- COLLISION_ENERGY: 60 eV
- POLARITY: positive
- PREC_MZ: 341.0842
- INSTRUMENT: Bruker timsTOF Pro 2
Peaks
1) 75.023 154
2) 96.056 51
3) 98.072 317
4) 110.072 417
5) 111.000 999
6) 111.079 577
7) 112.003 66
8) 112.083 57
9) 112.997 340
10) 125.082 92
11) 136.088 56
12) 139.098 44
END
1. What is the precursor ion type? [M+H]+
2. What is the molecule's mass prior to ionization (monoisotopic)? 340.0761
3. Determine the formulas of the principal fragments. 139.098 C6H11N4+, 136.088 C7H10N3+, 125.082 C5H9N4+, 111.000 C6H4Cl+, 110.072 C5H8N3+, 98.072 C4H8N3+, 96.056 C4H6N3+, 75.023 C6H3+
4. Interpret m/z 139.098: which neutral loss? C8H7ClO2S
5. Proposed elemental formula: C14H17ClN4O2S
6. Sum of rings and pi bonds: 8
7. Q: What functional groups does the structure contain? sulfonamide, benzene ring, aryl chloride
8. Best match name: 3-chloro-N-[(4,5-dimethyl-4H-1,2,4-triazol-3-yl)methyl]-N-(prop-2-en-1-yl)benzene-1-sulfonamide
9. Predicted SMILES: Clc1cccc(S(=O)(=O)N(CC=C)Cc2nnc(C)n2C)c1
